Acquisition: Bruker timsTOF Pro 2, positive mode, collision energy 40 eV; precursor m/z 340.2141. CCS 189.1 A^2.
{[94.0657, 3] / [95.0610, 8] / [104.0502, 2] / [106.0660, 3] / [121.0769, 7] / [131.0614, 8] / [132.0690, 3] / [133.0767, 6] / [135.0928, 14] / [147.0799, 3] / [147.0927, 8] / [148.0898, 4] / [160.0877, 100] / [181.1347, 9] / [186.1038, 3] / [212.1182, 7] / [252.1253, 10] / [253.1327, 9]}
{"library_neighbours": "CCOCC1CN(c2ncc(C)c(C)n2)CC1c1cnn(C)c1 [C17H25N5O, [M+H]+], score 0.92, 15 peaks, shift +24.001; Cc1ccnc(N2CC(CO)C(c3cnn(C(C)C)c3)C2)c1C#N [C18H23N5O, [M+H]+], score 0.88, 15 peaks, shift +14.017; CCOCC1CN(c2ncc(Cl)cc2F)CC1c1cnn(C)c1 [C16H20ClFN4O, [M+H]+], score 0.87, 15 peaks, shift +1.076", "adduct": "[M+H]+", "candidate_formulas": "C16H34FNOS2 (+0.7 ppm), C19H25N5O (+2.7 ppm), C14H31FN3O3P (-5.6 ppm); 21 CHNOPSFCl formulas within 10 ppm", "formula": "C19H25N5O", "smiles": "CCOCC1CN(c2nc(C)cc(C)c2C#N)CC1c1cnn(C)c1"}
